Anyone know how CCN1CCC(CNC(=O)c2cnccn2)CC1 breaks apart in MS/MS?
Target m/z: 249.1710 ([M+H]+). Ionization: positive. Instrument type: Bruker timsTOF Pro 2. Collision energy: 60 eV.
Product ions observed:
Abundant (over 30%): 79.030,82.065,98.097,126.129 | Less abundant (5 to 30%): 68.050,70.065,72.081,84.081,94.065,96.081,97.088,124.112
